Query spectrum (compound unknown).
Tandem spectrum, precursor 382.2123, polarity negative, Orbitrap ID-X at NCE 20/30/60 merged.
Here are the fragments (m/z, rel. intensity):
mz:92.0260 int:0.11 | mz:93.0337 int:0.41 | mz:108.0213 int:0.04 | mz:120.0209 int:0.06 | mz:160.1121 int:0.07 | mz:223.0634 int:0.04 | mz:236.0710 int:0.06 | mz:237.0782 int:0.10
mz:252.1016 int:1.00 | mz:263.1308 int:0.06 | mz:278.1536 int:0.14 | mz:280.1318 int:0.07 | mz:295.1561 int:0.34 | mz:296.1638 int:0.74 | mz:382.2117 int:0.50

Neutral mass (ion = [M-H]-): 382.2123 + 1.0073 = 383.2196 Da.
The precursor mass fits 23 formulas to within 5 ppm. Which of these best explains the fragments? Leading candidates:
C15H26FN9O2 +0.6 ppm, 97%
C17H30ClN7O -1.2 ppm, 98%
C12H27F2N9O3 -2.4 ppm, 91%
C22H29N3O3 -3.4 ppm, 100%
Chosen: C22H29N3O3. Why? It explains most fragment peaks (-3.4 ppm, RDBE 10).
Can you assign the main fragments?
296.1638 C19H22NO2-, loss of C3H6N2O
295.1561 C19H21NO2-, loss of C3H7N2O
280.1318 C18H18NO2-, loss of C4H10N2O
278.1536 C19H20NO-, loss of C3H8N2O2
263.1308 C18H17NO-, loss of C4H11N2O2
252.1016 C16H14NO2-, loss of C6H14N2O
160.1121 C11H14N-, loss of C11H14N2O3
93.0337 C6H5O-, loss of C16H23N3O2
Fragment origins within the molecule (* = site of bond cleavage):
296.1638 *Oc1ccc(C(=O)Nc2c(C(C)C)cccc2C(C)C)cc1
295.1561 *Oc1ccc(C(=O)Nc2c(C(C)C)cccc2C(C)C)cc1
278.1536 *c1ccc(C(=O)Nc2c(C(C)C)cccc2C(C)C)cc1
93.0337 *Oc1ccc(*)cc1
Annotation: CC(Oc1ccc(C(=O)Nc2c(C(C)C)cccc2C(C)C)cc1)C(=O)NN, C22H29N3O3
